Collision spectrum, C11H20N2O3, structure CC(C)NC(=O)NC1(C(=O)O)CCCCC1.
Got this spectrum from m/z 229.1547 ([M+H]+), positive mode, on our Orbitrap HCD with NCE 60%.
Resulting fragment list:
strong, >30%: 98.0961 [C6H12N+] 81.0695 [C6H9+]
medium, 5-30%: 56.0492 [C3H6N+] 79.0539 [C6H7+]
